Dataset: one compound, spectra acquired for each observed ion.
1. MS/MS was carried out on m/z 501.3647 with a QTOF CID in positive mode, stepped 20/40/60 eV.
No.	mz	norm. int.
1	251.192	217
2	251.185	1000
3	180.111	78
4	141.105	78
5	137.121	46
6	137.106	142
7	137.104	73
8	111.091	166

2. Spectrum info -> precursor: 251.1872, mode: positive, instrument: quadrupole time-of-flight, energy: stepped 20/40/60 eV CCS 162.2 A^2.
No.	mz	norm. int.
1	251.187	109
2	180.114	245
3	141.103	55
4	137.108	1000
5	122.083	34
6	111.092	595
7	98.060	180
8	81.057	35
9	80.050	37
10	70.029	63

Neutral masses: 250.1787 from 501.3647 as [2M+H]+, 250.1799 from 251.1872 as [M+H]+.
Q: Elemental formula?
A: C13H22N4O
Q: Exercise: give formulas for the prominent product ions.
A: from the [M+H]+ precursor, 180.114 C9H14N3O+, 137.108 C8H13N2+, 111.092 C6H11N2+, 98.060 C5H8NO+, 70.029 C3H4NO+
Q: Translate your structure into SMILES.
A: Cc1nn(C)c(C)c1C(C)NC(=O)N1CCCC1
